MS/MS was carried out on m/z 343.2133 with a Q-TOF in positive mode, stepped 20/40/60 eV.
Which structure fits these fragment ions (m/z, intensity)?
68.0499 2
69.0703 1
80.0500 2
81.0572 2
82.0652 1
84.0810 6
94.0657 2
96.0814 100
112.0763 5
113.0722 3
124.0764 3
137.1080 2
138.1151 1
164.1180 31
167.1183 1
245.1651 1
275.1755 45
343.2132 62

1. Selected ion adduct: [M+H]+
2. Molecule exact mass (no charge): 342.2056
3. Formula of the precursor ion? C19H27N4O2+
4. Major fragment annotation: 275.1755 C16H23N2O2+; 164.1180 C9H14N3+; 113.0722 C5H9N2O+; 112.0763 C6H10NO+; 96.0814 C6H10N+; 84.0810 C5H10N+
5. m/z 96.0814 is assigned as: C6H10N+
6. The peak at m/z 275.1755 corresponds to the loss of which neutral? C3H4N2
7. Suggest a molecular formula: C19H26N4O2
8. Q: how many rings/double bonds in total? 9
9. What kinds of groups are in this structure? amide; tertiary amine; benzene ring; pyrrolidine; pyrazole
10. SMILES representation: C(C1CCCN1CC(=O)NCCOc1cccc(C)c1)n1cccn1
